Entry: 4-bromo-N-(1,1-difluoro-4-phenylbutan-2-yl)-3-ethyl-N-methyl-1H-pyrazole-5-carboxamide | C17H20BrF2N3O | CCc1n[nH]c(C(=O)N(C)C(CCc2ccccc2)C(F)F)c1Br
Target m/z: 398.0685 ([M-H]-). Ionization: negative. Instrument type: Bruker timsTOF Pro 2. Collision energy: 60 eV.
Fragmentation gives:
78.9193:100[Br-] 116.9210:4 117.9292:5 141.9292:17[C4HBrN-] 157.9485:6[C4H3BrN2-] 172.9724:87[C5H6BrN2-] 197.9670:6[C6H5BrN3-]
Ion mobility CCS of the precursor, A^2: 180.7
